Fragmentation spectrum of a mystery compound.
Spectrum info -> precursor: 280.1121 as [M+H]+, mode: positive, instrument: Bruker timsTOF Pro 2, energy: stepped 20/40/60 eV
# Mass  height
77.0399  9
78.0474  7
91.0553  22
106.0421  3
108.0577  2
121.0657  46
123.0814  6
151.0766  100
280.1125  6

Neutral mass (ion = [M+H]+): 280.1121 - 1.0073 = 279.1048 Da.
24 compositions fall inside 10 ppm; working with C13H17N3O2S (+2.4 ppm; RDBE 7).
Interpreting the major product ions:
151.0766 C9H11O2+, loss of C4H7N3S
123.0814 C8H11O+, loss of C5H7N3OS
121.0657 C8H9O+, loss of C5H9N3OS
91.0553 C7H7+, loss of C6H11N3O2S; benzyl/tropylium
78.0474 C6H6+, loss of C7H12N3O2S
77.0399 C6H5+, loss of C7H13N3O2S; phenyl
Which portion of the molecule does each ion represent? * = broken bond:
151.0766 *Cc1cc(OC)ccc1OC
Compound: CCc1nnc(NCc2cc(OC)ccc2OC)s1; Formula: C13H17N3O2S
